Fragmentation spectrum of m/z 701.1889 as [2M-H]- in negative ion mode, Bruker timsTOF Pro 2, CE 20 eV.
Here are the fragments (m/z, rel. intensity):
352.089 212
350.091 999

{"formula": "C16H18ClN3O4", "fragments": "350.091 C16H17ClN3O4-"}
